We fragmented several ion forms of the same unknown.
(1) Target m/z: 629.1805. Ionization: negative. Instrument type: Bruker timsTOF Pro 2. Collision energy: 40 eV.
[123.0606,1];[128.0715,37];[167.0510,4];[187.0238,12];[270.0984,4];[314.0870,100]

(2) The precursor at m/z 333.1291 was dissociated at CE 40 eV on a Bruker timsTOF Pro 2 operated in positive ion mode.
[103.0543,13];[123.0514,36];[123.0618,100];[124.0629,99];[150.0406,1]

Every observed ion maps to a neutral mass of 315.0939 from 629.1805 as [2M-H]-, 315.0953 from 333.1291 as [M+NH4]+.
Formula: C14H18FNO4S
Fragments: from the [2M-H]- precursor, 314.0870 C14H17FNO4S-, 187.0238 C8H8FO2S-, 128.0715 C6H10NO2-
Smiles: Cc1ccc(CS(=O)(=O)N(CC(=O)O)C2CCC2)cc1F
